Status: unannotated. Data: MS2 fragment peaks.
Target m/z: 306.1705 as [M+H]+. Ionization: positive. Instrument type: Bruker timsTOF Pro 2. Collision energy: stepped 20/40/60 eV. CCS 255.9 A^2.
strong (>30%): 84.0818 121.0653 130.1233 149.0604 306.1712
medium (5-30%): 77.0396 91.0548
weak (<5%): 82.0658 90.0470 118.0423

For [M+H]+ the neutral molecule weighs 306.1705 - 1.0073 = 305.1632.
Of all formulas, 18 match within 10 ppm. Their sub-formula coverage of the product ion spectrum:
C10H23N7O2S -0.6 ppm, 61%
C17H23NO4 +1.7 ppm, 80%
C11H24N5O3P +5.1 ppm, 65%
C15H20FN5O -6.4 ppm, 61%
C10H20FN7O3 +6.7 ppm, 61%
Final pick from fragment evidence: C17H23NO4, at +1.7 ppm, RDBE 7.
Going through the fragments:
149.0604 C9H9O2+, loss of C8H15NO2
130.1233 C7H16NO+, loss of C10H8O3
121.0653 C8H9O+, loss of C9H15NO3
118.0423 C8H6O+, loss of C9H18NO3
91.0548 C7H7+, loss of C10H17NO4; benzyl/tropylium
90.0470 C7H6+, loss of C10H18NO4
84.0818 C5H10N+, loss of C12H14O4
77.0396 C6H5+, loss of C11H19NO4; phenyl
Substructures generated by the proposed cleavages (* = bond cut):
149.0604 *Cc1ccc(C(=O)OC)cc1
130.1233 *N1CCC(COCC)C1
91.0548 *Cc1ccc(*)cc1
90.0470 *Cc1ccc(*)cc1
The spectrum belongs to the C17H23NO4 compound CCOCC1CCN(C(=O)Cc2ccc(C(=O)OC)cc2)C1.
